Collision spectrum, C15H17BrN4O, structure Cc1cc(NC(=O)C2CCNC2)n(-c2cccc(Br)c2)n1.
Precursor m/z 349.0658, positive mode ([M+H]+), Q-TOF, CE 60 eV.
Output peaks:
132.0682 100
131.0605 31
184.0878 30 C11H10N3+
252.0128 27 C10H11BrN3+
104.0502 27
70.0661 18 C4H8N+
157.0762 15 C10H9N2+
117.0584 13
Collision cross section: 177.0
